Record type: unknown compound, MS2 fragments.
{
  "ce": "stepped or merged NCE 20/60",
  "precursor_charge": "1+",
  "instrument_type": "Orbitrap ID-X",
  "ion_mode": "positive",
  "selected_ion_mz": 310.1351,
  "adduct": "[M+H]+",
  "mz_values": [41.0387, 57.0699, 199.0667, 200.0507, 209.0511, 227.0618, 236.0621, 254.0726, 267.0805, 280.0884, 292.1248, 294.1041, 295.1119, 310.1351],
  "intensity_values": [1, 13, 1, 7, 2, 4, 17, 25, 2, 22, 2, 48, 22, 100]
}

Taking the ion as [M+H]+, the neutral mass is 310.1351 - 1.0073 = 309.1278 Da.
formula_candidates=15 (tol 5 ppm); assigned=C18H16FN3O; error=+0.3 ppm; rdbe=12
Going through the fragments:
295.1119 C17H14FN3O+, loss of a methyl radical (CH3)
294.1041 C17H13FN3O+, loss of CH4
280.0884 C16H11FN3O+, loss of C2H6
254.0726 C14H9FN3O+, loss of butene (C4H8)
236.0621 C14H7FN3+, loss of C4H10O
Suggested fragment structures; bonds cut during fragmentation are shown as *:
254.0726 *c1nc2c3cc[nH]c(=O)c3c3cc(F)ccc3c2[nH]1
The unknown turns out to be Pyridone 6; its formula is C18H16FN3O and its SMILES is CC(C)(C)c1nc2c3cc[nH]c(=O)c3c3cc(F)ccc3c2[nH]1.
